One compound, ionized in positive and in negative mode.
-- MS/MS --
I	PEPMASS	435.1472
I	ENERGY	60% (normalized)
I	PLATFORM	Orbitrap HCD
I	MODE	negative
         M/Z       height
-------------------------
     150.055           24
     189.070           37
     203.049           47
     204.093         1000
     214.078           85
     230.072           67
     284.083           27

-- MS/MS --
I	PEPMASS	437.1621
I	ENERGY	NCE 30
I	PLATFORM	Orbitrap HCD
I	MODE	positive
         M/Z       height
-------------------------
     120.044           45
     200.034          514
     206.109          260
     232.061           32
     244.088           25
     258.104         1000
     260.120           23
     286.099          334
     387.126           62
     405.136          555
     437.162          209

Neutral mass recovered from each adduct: 436.1545 from 435.1472 as [M-H]-; 436.1548 from 437.1621 as [M+H]+.
FORMULA	C23H21FN4O4
FRAGMENTS	from the [M+H]+ precursor, 405.136 C22H18FN4O3+, 286.099 C15H13FN3O2+, 258.104 C14H13FN3O+, 206.109 C11H13FN3+, 200.034 C11H6NO3+
SMILES	CCc1c(-c2ccc(F)cc2)nn2c1NC(=O)C2CC(=O)Nc1ccccc1C(=O)OC
